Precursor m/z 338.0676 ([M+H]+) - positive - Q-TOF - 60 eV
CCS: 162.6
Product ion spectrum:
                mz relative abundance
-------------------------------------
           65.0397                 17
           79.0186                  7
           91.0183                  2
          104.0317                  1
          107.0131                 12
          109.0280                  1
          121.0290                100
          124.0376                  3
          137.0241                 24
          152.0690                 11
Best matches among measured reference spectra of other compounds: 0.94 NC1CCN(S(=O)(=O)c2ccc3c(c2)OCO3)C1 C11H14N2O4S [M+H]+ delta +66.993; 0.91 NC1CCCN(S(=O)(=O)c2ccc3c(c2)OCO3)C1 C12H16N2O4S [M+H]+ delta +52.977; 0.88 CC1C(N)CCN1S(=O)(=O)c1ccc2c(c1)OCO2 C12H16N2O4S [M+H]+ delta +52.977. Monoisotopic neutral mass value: 337.0596. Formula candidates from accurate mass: C7H18F2N5O2PS2 (-1.3 ppm), C9H20ClNO8S (+1.5 ppm), C13H14F3NO4S (+2.3 ppm), C16H11ClF3N3 (+2.9 ppm), C10H13ClF5N3O2 (-3.9 ppm); 95 CHNOPSFCl formulas within 10 ppm. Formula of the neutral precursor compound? C13H14F3NO4S. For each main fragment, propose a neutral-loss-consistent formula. 152.0690 C6H9F3N+; 107.0131 C6H3O2+. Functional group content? sulfonamide; benzene ring; piperidine; trifluoromethyl. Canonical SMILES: O=S(=O)(c1ccc2c(c1)OCO2)N1CCCC(C(F)(F)F)C1.
